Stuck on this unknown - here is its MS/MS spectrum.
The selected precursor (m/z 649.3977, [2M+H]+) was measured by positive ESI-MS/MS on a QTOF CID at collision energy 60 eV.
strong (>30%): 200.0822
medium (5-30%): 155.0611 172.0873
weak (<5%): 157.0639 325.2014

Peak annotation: 200.0822 C11H10N3O+, 172.0873 C10H10N3+, 155.0611 C10H7N2+. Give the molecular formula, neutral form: C19H24N4O. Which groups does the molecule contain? amide, aniline nitrogen, benzene ring, pyrazole. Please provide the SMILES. Cn1cc(Nc2cccc(C(=O)N(C3CCCC3)C3CC3)c2)cn1.
